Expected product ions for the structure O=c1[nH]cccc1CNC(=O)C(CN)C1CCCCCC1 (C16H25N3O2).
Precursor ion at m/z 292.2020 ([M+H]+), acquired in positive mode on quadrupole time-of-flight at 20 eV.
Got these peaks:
above 30% of base peak: 108.0449 [C6H6NO+]; 125.0715 [C6H9N2O+]; 292.2021 [C16H26N3O2+] | 5-30%: 263.1760 [C15H23N2O2+] | below 5%: 139.1126 [C9H15O+]; 274.1919 [C16H24N3O+]
